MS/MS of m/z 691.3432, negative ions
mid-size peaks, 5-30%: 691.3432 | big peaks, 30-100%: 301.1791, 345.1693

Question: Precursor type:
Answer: [2M-H]-
Question: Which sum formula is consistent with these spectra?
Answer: C16H22N6O3
Question: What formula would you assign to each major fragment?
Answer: 345.1693 C16H21N6O3-, 301.1791 C15H21N6O-
Question: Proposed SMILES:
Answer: c1(C(=O)O)cn(C2CCCN(C(=O)CCc3cn(C)nc3C)C2)nn1
Question: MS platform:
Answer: Bruker timsTOF Pro 2
Question: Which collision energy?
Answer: 20 eV
Question: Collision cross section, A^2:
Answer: 252.8
